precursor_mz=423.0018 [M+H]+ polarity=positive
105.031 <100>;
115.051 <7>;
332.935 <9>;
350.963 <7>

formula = C17H15BrN2O4S
groups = sulfonamide; benzene ring; aryl bromide
smiles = CCOc1cccc(S(=O)(=O)Nc2noc(-c3ccccc3)c2Br)c1
name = N-(4-bromo-5-phenyl-1,2-oxazol-3-yl)-3-ethoxybenzene-1-sulfonamide
instrument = Bruker timsTOF Pro 2
collision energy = 60 eV
ccs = 273.9
